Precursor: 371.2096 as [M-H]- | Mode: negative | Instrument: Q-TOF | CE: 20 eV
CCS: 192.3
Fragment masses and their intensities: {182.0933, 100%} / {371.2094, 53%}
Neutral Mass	372.2161
Candidate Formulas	C13H28N10OS (+0.1 ppm), C20H28N4O3 (+2.0 ppm), C10H26F2N10O3 (+3.1 ppm); 49 CHNOPSFCl formulas within 10 ppm
Formula	C20H28N4O3
Smiles	Cc1cc(C)cc(CC(C)NC(=O)N2CCC(CN3C(=O)CNC3=O)C2)c1
Name	N-[1-(3,5-dimethylphenyl)propan-2-yl]-3-[(2,5-dioxoimidazolidin-1-yl)methyl]pyrrolidine-1-carboxamide
